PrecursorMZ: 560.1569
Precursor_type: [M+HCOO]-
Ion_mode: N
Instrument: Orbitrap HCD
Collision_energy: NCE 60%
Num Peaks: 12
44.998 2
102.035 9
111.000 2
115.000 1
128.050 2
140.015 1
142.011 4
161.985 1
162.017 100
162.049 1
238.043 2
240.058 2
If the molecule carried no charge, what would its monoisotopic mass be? 515.1587. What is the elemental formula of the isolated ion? C28H26ClF3N3O4-. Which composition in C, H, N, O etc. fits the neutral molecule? C27H25ClF3N3O2. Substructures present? amide, nitrile, benzene ring, pyridine, trifluoromethyl, aryl chloride. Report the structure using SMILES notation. C(#N)c1cccc(C(Cc2ccc(Cl)cc2)C(C)NC(=O)C(C)(C)Oc2ccc(C(F)(F)F)cn2)c1.
